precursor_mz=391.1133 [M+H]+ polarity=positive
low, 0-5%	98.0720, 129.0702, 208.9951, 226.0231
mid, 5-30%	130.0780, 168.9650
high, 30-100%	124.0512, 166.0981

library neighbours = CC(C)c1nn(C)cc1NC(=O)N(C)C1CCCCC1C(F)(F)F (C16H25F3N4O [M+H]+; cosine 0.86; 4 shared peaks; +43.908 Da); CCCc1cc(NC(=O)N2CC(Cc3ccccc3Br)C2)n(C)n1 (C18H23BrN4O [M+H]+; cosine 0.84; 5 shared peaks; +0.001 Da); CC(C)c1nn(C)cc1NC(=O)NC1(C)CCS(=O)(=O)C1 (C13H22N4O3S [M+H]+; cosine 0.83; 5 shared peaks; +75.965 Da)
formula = C18H23BrN4O
fragments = 168.9650 C7H6Br+, 166.0981 C8H12N3O+, 130.0780 C10H10+, 129.0702 C10H9+, 124.0512 C5H6N3O+
rdbe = 9
smiles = Cc1cc(NC(=O)N2CC(Cc3ccccc3Br)C2)nn1C(C)C
instrument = Bruker timsTOF Pro 2
collision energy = 40 eV
ccs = 191.4
